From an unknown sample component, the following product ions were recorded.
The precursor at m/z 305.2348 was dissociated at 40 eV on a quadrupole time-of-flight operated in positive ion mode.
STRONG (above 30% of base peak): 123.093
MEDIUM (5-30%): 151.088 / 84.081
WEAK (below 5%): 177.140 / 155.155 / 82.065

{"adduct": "[M+H]+", "formula": "C17H28N4O", "groups": "amide, secondary amine, piperidine, pyrazole", "smiles": "Cc1n[nH]c(C)c1C(C)C(=O)N1CCC(NC2CCC2)CC1"}
